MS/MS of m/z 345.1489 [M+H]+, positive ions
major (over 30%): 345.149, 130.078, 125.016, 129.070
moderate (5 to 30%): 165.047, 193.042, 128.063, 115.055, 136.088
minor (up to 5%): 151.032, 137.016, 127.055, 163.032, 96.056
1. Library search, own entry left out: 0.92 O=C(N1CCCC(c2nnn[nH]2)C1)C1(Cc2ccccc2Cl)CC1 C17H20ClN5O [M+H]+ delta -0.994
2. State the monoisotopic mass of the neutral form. 344.1404
3. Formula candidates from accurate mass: C11H20F4N6S (+2.9 ppm), C18H21ClN4O (+3.6 ppm), C15H27ClF2O2S (+8.1 ppm); 69 CHNOPSFCl formulas within 10 ppm
4. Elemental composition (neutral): C18H21ClN4O
5. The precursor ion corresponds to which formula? C18H22ClN4O+
6. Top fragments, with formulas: 193.042 C11H10ClO+, 165.047 C10H10Cl+, 136.088 C7H10N3+, 130.078 C10H10+, 129.070 C10H9+, 128.063 C10H8+, 125.016 C7H6Cl+, 115.055 C9H7+
7. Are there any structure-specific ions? 125.016 = chlorobenzyl
8. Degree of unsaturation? 10
9. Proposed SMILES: Cc1nnc(CNC(=O)C2(Cc3ccccc3Cl)CC2)n1C1CC1
10. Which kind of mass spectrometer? Bruker timsTOF Pro 2
11. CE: stepped 20/40/60 eV
